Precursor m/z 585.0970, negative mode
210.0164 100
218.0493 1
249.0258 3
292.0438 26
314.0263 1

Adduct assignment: [2M-H]-
Calculate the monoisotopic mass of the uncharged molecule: 293.0517
What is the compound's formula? C10H11N7S2
Deduced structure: c1(N)nc(SCc2nnn[nH]2)nc2sc(C)c(C)c12
MS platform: Bruker timsTOF Pro 2
Energy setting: 40 eV
Collision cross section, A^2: 212.4
